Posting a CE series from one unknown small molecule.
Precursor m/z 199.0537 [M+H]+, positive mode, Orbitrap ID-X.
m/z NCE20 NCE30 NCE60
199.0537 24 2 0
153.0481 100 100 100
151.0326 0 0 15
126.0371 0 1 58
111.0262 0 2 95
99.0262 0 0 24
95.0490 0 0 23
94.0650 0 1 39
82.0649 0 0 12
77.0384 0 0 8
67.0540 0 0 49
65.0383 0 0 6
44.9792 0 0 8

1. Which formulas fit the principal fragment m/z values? 153.0481 C7H9N2S+; 151.0326 C7H7N2S+; 126.0371 C6H8NS+; 67.0540 C5H7+
2. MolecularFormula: C8H10N2O2S
3. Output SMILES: Nc1nc2c(s1)CCCC2C(=O)O
